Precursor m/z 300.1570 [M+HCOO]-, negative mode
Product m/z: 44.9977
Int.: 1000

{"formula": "C12H21N3O3", "precursor_ion": "C13H22N3O5-", "smiles": "CNC(=O)NCC(=O)N1CCC2(CCOCC2)C1", "instrument": "Orbitrap ID-X", "collision_energy": "stepped or merged NCE 15/20/60"}
